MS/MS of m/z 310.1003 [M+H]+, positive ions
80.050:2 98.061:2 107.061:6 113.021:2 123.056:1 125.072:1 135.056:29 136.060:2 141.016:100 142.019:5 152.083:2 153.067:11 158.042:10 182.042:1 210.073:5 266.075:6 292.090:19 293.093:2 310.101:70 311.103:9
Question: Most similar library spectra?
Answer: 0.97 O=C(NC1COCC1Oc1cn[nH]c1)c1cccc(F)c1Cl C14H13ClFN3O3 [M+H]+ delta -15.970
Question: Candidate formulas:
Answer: C14H13F2N3O3 (+1.7 ppm), C9H13F6N3O2 (+5.9 ppm), C8H16ClN7O4 (-7.1 ppm), C8H18ClF2N3O5 (+8.8 ppm); 49 CHNOPSFCl formulas within 10 ppm
Question: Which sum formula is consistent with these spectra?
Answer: C14H13F2N3O3
Question: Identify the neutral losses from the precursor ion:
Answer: H2O (water) to 292.090
Question: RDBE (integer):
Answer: 9
Question: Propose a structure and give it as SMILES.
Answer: O=C(NC1COCC1Oc1cn[nH]c1)c1ccc(F)c(F)c1
Question: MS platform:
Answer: Bruker timsTOF Pro 2
Question: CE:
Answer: 20 eV
Question: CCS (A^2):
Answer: 163.9
